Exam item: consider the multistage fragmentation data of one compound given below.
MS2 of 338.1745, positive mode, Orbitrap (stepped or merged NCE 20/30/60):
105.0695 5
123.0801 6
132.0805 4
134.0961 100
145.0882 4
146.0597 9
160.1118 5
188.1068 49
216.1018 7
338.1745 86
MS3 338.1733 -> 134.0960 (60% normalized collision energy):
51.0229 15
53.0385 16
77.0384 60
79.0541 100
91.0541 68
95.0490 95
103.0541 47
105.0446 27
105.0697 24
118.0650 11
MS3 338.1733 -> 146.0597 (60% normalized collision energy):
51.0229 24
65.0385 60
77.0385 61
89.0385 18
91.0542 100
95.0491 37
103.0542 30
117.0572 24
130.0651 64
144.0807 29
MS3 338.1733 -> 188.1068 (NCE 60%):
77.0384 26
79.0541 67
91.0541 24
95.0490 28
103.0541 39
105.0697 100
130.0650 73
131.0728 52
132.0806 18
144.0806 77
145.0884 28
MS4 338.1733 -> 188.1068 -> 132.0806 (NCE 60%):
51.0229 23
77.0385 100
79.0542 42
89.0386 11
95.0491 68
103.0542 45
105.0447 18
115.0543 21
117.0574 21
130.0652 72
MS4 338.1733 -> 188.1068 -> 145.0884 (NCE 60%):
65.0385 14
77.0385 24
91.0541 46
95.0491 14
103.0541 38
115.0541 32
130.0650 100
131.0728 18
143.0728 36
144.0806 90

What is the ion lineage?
C21H24NO3+ -(C12H12O3)-> C9H12N+
C21H24NO3+ -(C12H16O2)-> C9H8NO+
C21H24NO3+ -(C9H10O2)-> C12H14NO+ -(C3H4O)-> C9H10N+
C21H24NO3+ -(C9H10O2)-> C12H14NO+ -(C2H3O)-> C10H11N+
Question: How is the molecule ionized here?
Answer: [M+H]+
Question: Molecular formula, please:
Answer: C21H23NO3
Question: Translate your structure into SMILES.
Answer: C1C(=O)N(c2ccc(C)c(C)c2)CC1C(=O)Oc1ccc(C)c(C)c1
